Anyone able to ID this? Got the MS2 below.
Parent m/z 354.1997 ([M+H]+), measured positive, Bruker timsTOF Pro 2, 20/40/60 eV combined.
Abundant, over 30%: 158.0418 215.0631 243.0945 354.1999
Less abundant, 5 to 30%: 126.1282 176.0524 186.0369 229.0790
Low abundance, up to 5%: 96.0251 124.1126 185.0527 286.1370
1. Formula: C18H25F2N3O2
2. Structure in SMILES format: O=C(c1cc(OCC(F)F)ccn1)N1CCCN(C2CCCC2)CC1
